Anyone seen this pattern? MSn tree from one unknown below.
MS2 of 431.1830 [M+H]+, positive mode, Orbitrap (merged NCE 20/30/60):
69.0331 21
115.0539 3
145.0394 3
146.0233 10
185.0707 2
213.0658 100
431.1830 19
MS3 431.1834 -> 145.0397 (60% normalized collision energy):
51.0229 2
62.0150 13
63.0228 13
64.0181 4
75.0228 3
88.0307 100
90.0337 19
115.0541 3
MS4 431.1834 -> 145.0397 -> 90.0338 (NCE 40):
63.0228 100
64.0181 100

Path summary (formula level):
C23H23N6O3+ -(C15H18N4O2)-> C8H5N2O+ -(C2HNO)-> C6H4N+
Question: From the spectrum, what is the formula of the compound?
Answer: C23H22N6O3
Question: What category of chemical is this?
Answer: Azoles / Oxadiazoles
Question: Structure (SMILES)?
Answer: O=C(c1ccc(-c2noc(C3CC3)n2)cc1)N1CCCN(c2nc3ncccc3o2)CC1
Question: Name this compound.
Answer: 1-[4-(5-CYCLOPROPYL-1,2,4-OXADIAZOL-3-YL)BENZOYL]-4-{[1,3]OXAZOLO[4,5-B]PYRIDIN-2-YL}-1,4-DIAZEPANE
